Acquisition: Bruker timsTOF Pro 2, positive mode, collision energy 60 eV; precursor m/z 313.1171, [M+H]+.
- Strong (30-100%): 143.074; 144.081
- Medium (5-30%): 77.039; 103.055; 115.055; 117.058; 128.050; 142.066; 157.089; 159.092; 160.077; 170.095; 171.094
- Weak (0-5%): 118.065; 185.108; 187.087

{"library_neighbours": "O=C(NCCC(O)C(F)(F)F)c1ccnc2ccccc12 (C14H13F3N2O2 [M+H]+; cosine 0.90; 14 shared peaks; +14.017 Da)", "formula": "C15H15F3N2O2", "fragments": "144.081 C10H10N+, 77.039 C3H6FO+", "smiles": "Cc1cc(C(=O)NCCC(O)C(F)(F)F)c2ccccc2n1"}
